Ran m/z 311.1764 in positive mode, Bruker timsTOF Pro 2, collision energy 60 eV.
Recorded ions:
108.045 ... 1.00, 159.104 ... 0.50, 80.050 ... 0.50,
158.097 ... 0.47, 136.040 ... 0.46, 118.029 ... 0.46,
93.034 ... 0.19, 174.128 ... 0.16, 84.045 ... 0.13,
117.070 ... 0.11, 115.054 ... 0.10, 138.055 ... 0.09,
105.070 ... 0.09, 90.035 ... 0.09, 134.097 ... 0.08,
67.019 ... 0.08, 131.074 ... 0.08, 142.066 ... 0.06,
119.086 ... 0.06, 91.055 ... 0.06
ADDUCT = [M+H]+
PRECURSOR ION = C19H23N2O2+
FORMULA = C19H22N2O2
RDBE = 10
SMILES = Cc1nc(O)ccc1C(=O)N1CCc2cc(C(C)C)ccc2C1
NAME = 6-methyl-5-[6-(propan-2-yl)-1,2,3,4-tetrahydroisoquinoline-2-carbonyl]pyridin-2-ol
